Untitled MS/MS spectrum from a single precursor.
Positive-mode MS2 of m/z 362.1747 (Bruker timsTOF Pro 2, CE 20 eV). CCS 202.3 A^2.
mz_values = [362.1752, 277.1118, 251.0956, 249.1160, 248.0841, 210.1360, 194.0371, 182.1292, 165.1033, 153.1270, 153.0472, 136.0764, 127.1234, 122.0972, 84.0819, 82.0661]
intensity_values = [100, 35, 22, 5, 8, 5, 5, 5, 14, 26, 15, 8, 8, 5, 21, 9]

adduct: [M+H]+
diagnostic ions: 84.0819 = tetrahydropyridinium (piperidine type)
formula: C18H24ClN5O
rdbe: 9
smiles: Cc1c(C(=O)NC(C)(C)c2cccc(Cl)c2)nnn1C1CCNCC1
